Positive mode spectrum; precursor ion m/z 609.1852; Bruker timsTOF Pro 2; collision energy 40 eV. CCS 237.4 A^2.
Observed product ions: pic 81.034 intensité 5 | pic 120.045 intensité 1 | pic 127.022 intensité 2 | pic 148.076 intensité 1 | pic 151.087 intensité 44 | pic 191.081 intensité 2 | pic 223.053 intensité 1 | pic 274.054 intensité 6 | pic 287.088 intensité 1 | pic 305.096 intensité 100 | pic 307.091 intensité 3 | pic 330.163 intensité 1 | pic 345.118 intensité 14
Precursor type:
[2M+H]+
MolecularFormula:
C15H16N2O3S
Major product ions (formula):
274.054 C14H12NO3S+, 151.087 C8H11N2O+, 81.034 C5H5O+
Structure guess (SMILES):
CNC(=O)c1ccc(NC(=O)CSc2ccoc2C)cc1
What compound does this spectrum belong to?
N-methyl-4-{2-[(2-methylfuran-3-yl)sulfanyl]acetamido}benzamide
